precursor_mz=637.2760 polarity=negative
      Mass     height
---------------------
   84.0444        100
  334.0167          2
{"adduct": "[2M-H]-", "formula": "C17H21NO5", "fragments": "84.0444 C4H6NO-", "smiles": "O1CCN(C(=O)CC2(O)CCCC2)C(C(=O)O)c2ccccc21", "name": "4-[2-(1-hydroxycyclopentyl)acetyl]-2,3,4,5-tetrahydro-1,4-benzoxazepine-5-carboxylic acid", "instrument": "Bruker timsTOF Pro 2", "collision_energy": "60 eV", "ccs": "254.7"}
